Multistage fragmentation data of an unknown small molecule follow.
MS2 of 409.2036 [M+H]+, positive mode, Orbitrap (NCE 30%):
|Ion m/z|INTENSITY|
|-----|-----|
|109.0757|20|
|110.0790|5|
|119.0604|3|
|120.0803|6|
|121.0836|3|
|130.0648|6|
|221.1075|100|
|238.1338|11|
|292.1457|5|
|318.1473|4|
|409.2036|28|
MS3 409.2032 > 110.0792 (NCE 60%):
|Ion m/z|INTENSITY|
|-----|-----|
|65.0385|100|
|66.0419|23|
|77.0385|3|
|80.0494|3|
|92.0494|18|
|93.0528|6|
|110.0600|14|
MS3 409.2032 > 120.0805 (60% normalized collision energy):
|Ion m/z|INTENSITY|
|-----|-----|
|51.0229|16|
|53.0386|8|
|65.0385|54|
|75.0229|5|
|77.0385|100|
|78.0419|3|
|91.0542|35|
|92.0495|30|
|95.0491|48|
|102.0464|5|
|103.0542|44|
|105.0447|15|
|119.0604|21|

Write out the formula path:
C26H25N4O+ -(C18H15N3O)-> C8H10N+
Question: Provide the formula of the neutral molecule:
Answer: C26H24N4O
Question: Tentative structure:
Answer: c12ccccc1[nH]c(C(Cc1ccccc1)NC(=O)CCn1ccc3ccccc31)n2
